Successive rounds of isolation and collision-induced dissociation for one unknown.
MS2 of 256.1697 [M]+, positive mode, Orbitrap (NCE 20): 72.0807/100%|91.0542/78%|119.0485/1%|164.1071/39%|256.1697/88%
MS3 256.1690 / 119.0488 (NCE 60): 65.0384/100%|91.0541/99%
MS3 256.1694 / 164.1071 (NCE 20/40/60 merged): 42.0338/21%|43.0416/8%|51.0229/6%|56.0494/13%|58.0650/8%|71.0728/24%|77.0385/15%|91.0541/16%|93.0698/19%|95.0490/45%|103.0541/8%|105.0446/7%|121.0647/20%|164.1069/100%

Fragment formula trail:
C17H22NO+, minus C9H15N gives C8H7O+
C17H22NO+, minus C7H8 gives C10H14NO+
Predicted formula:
C17H22NO+
What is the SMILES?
C[N+](C)(CCOc1ccccc1)Cc1ccccc1
Best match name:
Bephenium
